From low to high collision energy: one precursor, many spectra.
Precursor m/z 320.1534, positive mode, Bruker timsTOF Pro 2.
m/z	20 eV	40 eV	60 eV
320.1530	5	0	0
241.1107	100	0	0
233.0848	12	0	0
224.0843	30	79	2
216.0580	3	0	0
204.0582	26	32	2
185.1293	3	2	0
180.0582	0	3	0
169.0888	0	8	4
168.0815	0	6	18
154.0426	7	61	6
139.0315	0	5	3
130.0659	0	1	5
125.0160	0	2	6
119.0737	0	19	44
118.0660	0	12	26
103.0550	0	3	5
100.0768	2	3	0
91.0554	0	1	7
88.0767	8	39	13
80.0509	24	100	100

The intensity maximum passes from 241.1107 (C12H18ClN2O+) at low energy to 80.0509 (C5H6N+) at high energy.
Which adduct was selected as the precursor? [M+H]+
Product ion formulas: 241.1107 C12H18ClN2O+, 233.0848 C13H14ClN2+, 224.0843 C12H15ClNO+, 204.0582 C12H11ClN+, 168.0815 C12H10N+, 154.0426 C8H9ClN+, 119.0737 C8H9N+, 118.0660 C8H8N+
What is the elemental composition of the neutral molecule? C17H22ClN3O
Compound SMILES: C(NCc1cc[nH]c1)C(c1cccc(Cl)c1)N1CCOCC1
